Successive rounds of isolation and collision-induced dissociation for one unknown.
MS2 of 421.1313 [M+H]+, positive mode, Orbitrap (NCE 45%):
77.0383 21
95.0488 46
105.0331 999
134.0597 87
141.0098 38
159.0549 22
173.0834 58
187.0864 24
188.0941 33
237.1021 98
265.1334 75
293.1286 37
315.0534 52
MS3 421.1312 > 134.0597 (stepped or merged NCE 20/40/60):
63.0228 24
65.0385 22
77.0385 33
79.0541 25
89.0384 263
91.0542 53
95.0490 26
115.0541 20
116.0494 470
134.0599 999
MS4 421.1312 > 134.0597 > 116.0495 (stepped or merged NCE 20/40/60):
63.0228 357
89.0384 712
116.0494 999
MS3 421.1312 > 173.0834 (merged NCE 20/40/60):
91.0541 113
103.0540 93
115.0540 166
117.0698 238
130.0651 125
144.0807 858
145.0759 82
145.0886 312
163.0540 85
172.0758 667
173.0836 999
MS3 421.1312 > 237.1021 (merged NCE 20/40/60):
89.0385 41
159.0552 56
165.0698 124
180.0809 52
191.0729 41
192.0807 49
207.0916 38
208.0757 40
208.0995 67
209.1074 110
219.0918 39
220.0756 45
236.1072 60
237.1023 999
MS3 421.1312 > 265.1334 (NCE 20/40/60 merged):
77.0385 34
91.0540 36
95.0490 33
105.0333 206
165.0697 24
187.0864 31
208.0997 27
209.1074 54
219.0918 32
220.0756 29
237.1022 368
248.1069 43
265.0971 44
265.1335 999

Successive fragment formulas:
C24H22ClN2O3+ -(C16H14ClNO2)-> C8H8NO+ -(H2O)-> C8H6N+
C24H22ClN2O3+ -(C9H9ClO2)-> C15H13N2O+
C24H22ClN2O3+ -(C7H5ClO2)-> C17H17N2O+
Composition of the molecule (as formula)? C24H21ClN2O3. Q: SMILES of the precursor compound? O(CC(=O)Nc1ccc2c(c1)N(C(=O)c1ccccc1)CCC2)c1ccc(Cl)cc1.
